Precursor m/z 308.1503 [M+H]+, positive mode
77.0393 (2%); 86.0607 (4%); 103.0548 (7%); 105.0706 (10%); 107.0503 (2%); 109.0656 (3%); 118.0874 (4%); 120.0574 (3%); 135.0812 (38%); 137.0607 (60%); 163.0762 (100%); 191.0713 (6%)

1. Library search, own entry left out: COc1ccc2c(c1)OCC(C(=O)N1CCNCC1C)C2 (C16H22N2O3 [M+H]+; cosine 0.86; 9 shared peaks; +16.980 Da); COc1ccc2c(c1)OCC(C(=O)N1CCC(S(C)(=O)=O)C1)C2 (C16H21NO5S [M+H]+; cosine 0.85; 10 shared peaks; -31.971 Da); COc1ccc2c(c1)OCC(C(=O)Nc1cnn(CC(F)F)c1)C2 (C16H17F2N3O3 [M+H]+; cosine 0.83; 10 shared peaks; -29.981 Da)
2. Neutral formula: C16H21NO5
3. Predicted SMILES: COC(=O)CC(C)NC(=O)C1COc2cc(OC)ccc2C1
4. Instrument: Bruker timsTOF Pro 2
5. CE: 40 eV
6. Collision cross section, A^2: 167.4
